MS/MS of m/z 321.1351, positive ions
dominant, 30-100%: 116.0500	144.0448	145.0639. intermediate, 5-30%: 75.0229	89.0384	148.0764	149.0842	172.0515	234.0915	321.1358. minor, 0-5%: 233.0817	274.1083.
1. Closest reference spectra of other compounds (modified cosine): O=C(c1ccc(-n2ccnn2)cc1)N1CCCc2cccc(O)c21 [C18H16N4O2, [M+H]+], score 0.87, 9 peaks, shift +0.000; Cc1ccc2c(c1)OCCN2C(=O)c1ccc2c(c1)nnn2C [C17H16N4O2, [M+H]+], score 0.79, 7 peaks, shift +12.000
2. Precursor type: [M+H]+
3. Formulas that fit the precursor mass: C18H16N4O2 (+1.6 ppm), C10H20N6O4S (+3.6 ppm), C10H20F4N4OS (-4.9 ppm), C9H23Cl2FN6O (-5.1 ppm); 54 CHNOPSFCl formulas within 10 ppm
4. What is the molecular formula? C18H16N4O2
5. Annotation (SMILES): O=C(c1cccc(-n2ccnn2)c1)N1CCCc2cccc(O)c21
6. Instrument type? Bruker timsTOF Pro 2
7. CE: 40 eV
8. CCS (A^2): 181.1
